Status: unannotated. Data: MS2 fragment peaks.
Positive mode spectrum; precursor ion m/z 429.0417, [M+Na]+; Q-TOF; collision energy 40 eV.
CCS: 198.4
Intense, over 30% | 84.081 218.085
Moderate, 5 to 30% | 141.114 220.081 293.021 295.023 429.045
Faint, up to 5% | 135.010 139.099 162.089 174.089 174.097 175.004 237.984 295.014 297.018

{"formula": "C16H20Cl2N2O4S", "smiles": "CC(C(=O)N1CCCCC1C(=O)Nc1ccc(Cl)c(Cl)c1)S(C)(=O)=O", "name": "N-(3,4-dichlorophenyl)-1-(2-methanesulfonylpropanoyl)piperidine-2-carboxamide"}
